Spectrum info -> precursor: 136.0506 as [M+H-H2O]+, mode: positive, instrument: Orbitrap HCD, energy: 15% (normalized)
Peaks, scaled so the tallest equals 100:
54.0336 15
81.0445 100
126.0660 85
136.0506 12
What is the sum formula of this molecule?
C6H7N3O2
Tentative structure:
CNc1cnc(C(=O)O)cn1
